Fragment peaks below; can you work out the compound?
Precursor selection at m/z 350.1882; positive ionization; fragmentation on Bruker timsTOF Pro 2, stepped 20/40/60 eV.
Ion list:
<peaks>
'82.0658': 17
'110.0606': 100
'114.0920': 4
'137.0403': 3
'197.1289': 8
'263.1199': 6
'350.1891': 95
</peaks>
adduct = [M+H]+
formula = C18H24FN3O3
name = 4-fluoro-3-methyl-N-{1-[2-(morpholin-4-yl)ethyl]-5-oxopyrrolidin-3-yl}benzamide
smiles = Cc1cc(C(=O)NC2CC(=O)N(CCN3CCOCC3)C2)ccc1F
